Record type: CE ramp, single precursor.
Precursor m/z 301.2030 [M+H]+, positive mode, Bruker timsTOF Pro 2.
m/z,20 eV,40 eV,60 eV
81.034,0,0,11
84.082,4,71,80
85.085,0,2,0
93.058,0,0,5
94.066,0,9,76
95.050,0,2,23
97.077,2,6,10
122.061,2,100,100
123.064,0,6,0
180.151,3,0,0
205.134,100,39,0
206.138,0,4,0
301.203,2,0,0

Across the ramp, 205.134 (C12H17N2O+) is the base peak at the low end and 122.061 (C7H8NO+) at the high end.
1. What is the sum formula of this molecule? C17H24N4O
2. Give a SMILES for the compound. C(C)n1ccnc1C1CCCCN1Cc1nc(C)ccc1O
